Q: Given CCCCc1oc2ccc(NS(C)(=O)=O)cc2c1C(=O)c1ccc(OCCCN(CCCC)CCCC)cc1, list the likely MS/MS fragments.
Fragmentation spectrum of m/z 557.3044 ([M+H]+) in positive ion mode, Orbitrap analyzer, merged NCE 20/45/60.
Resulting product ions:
strong (30-100%): [100.112 58.065 142.159]
medium (5-30%): [170.191 114.128 557.308 86.096]
weak (0-5%): [128.143 294.081 57.070 435.267]
